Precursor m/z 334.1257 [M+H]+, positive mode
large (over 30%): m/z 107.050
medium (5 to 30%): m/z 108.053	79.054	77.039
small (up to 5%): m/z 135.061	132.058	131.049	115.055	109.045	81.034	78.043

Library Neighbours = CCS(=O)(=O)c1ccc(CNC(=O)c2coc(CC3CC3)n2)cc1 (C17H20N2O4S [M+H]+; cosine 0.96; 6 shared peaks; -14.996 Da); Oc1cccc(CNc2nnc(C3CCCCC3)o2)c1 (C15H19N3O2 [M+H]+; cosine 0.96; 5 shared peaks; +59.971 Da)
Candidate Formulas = C18H17F2NO3 (+2.3 ppm), C16H14F3N5 (-5.1 ppm), C10H25Cl2N5OS (+8.2 ppm); 62 CHNOPSFCl formulas within 10 ppm
Formula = C18H17F2NO3
Diagnostic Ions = 107.050 = hydroxybenzyl; 77.039 = phenyl
Groups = amide, phenol, benzene ring
Smiles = O=C(NCc1ccc(O)cc1)C1Cc2ccccc2OC1C(F)F
Name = rac-(2R,3R)-2-(difluoromethyl)-N-[(4-hydroxyphenyl)methyl]-3,4-dihydro-2H-1-benzopyran-3-carboxamide
Instrument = Bruker timsTOF Pro 2
Collision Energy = 60 eV
Ccs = 176.1
